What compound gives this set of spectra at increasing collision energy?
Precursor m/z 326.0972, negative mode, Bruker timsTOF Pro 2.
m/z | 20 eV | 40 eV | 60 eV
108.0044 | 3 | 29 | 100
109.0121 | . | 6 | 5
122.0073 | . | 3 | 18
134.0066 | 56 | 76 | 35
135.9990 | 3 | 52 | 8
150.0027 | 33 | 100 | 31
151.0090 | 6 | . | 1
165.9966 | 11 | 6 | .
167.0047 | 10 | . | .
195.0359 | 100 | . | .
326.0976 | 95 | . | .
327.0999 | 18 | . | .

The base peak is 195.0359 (C9H9NO2S-) when the collision energy is low and 108.0044 (C6H4S-) when it is high.
adduct	[M-H]-
fragments	195.0359 C9H9NO2S-; 165.9966 C7H4NO2S-; 150.0027 C7H4NOS-; 134.0066 C7H4NS-; 122.0073 C6H4NS-; 108.0044 C6H4S-
formula	C17H17N3O2S
smiles	CCONC(=O)c1ccc(SCc2cn3ccccc3n2)cc1
